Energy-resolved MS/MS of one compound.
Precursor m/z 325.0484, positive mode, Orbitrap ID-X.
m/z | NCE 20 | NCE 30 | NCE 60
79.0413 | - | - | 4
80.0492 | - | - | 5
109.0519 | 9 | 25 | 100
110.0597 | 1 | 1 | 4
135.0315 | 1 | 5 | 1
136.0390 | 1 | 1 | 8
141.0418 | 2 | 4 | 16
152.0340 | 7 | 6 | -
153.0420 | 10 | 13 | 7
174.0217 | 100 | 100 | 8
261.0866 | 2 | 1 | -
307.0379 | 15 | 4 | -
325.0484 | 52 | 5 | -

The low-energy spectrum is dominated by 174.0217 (C6H8NO3S+), the high-energy spectrum by 109.0519 (C6H7NO+).
Question: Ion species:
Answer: [M+H]+
Question: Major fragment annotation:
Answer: 307.0379 C13H11N2O5S+, 174.0217 C6H8NO3S+, 153.0420 C7H7NO3+, 109.0519 C6H7NO+
Question: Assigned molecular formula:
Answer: C13H12N2O6S
Question: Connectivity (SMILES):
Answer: COc1cncc(S(=O)(=O)Nc2ccc(C(=O)O)cc2O)c1
